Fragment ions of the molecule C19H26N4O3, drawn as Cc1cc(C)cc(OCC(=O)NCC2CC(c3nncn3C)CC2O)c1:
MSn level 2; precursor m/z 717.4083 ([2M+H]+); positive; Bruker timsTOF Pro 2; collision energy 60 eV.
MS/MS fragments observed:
110.073	3 = C5H8N3+
123.079	7 = C8H11O+
148.087	3 = C8H10N3+
150.102	3 = C8H12N3+
150.106	2
162.103	35 = C9H12N3+
163.076	2 = C10H11O2+
177.115	4 = C9H13N4+
179.131	7
191.132	7
220.133	2 = C13H18NO2+
323.187	8 = C19H23N4O+
341.197	100 = C19H25N4O2+
359.209	63 = C19H27N4O3+
